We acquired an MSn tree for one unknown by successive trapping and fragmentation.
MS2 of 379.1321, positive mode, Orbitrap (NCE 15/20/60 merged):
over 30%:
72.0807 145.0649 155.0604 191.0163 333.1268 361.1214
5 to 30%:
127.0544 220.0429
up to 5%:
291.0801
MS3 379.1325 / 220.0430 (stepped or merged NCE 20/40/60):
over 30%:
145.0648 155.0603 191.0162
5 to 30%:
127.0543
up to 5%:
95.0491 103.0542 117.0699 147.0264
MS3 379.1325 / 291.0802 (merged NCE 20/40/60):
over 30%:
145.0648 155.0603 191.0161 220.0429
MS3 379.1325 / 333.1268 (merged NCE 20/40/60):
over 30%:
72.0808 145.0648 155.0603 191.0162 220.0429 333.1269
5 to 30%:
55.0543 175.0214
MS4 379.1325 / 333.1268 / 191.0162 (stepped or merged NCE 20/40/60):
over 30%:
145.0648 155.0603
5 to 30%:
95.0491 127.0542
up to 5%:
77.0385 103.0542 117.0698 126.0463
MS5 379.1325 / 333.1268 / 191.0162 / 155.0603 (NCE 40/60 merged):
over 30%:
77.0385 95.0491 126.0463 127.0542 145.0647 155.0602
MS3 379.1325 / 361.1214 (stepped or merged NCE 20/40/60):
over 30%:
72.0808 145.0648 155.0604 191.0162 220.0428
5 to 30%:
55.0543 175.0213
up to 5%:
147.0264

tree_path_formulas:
C18H23N2O5S+, minus C7H13NO3 gives C11H10NO2S+
C18H23N2O5S+, minus C4H8O2 gives C14H15N2O3S+
C18H23N2O5S+, minus CH2O2 gives C17H21N2O3S+, minus C7H14N2O gives C10H7O2S+
C18H23N2O5S+, minus H2O gives C18H21N2O4S+
{"adduct": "[M+H]+", "formula": "C18H22N2O5S", "smiles": "C(CNS(=O)(=O)c1ccc2ccccc2c1)C(=O)NCC(C)(C)C(=O)O"}
